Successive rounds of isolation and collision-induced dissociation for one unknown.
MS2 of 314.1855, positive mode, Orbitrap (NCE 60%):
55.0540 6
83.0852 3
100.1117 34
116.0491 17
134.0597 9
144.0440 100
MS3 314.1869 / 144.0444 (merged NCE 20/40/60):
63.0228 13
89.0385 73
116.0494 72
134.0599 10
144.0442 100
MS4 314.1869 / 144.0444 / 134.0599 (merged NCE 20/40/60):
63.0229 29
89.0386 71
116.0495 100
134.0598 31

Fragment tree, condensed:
C18H24N3O2+, minus C9H18N2O gives C9H6NO+
adduct: [M+H]+
formula: C18H23N3O2
smiles: CC1CCCCN1C(=O)C(C)NC(=O)c1cc2ccccn2c1
name: N-[1-(2-methylpiperidin-1-yl)-1-oxopropan-2-yl]indolizine-2-carboxamide
